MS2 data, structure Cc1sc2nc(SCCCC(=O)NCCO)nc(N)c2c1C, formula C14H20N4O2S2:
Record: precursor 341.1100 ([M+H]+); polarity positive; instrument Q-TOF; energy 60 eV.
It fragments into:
	mz 70.030 abund 0.27 C3H4NO+
	mz 112.077 abund 0.45 C6H10NO+
	mz 130.087 abund 1.00 C6H12NO2+
	mz 151.033 abund 0.72
	mz 153.049 abund 0.21
	mz 178.044 abund 0.48 C8H8N3S+
	mz 195.005 abund 0.53 C8H7N2S2+
	mz 212.032 abund 0.45 C8H10N3S2+
CCS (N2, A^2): 180.1
